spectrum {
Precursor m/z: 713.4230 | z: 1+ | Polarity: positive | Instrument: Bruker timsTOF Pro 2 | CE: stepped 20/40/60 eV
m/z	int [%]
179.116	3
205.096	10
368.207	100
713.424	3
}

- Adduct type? [2M+Na]+
- How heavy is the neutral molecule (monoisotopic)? 345.2165
- Formula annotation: C18H27N5O2
- Annotate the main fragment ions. 205.096 C9H14N2NaO2+; 179.116 C8H16N2NaO+
- Predicted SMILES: CC(C)(C)n1cc(C#N)cc1NC(=O)NCCN1CCCCCC1=O
